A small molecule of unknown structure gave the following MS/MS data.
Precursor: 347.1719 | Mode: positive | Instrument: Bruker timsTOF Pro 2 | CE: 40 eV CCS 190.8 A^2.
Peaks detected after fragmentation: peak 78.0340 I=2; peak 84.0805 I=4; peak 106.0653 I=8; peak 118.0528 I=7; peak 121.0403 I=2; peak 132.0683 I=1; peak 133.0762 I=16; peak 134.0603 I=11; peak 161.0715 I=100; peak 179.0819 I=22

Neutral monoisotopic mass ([M+H]+): 347.1719 - 1.0073 = 346.1646 Da
Against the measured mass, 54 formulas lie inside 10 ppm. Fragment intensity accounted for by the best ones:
C10H22N10O2S -0.5 ppm, 100%
C17H22N4O4 +1.5 ppm, 100%
C11H23N8O3P +4.5 ppm, 100%
C15H19FN8O -5.7 ppm, 100%
Coverage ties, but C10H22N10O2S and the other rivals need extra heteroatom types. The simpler C17H22N4O4 is right (+1.5 ppm; RDBE 9).
Major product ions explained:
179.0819 C9H11N2O2+, loss of C8H12N2O2
161.0715 C9H9N2O+, loss of C8H14N2O3
134.0603 C8H8NO+, loss of C9H15N3O3
133.0762 C8H9N2+, loss of C9H14N2O4
118.0528 C7H6N2+, loss of C10H17N2O4
106.0653 C7H8N+, loss of C10H15N3O4
84.0805 C5H10N+, loss of C12H13N3O4
Product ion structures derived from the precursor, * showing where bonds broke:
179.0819 *OC(=O)c1ccc(NC2CC2)nc1
161.0715 *C(=O)c1ccc(NC2CC2)nc1
133.0762 *c1ccc(NC2CC2)nc1
Hence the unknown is O=C(COC(=O)c1ccc(NC2CC2)nc1)NC1CCCCNC1=O, corresponding to C17H22N4O4.
